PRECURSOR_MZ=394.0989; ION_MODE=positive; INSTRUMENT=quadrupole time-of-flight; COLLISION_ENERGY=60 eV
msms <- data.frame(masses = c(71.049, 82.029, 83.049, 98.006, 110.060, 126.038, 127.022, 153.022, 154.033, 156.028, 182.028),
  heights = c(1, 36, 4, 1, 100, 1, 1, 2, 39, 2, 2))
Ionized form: [M+H]+. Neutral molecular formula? C18H20ClN3O3S. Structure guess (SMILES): O=C(Nc1cc(Cl)ccc1N1CCOCC1)c1cnc(C2CCCO2)s1.
